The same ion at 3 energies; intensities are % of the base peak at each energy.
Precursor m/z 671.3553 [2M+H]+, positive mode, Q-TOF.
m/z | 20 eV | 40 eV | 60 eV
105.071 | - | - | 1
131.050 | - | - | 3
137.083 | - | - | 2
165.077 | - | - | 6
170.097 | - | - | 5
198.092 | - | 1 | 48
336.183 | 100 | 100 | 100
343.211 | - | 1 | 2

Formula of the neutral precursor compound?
C19H21N5O
Any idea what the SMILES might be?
Cc1nnc2n1CCN(C(=O)c1cccn1CCc1ccccc1)C2
